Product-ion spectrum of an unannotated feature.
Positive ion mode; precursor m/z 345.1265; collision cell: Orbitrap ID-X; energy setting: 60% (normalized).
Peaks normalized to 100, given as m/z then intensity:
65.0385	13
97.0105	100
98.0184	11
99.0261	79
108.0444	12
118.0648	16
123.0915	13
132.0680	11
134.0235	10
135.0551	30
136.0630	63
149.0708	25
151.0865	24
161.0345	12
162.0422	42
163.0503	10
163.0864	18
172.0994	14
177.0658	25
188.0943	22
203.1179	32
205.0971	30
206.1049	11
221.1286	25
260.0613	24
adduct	[M+H]+
formula	C18H20N2O3S
groups	amide; lactam; benzene ring; thiophene
smiles	CN1C(=O)C(C)(C)COc2ccc(NC(=O)Cc3cccs3)cc21
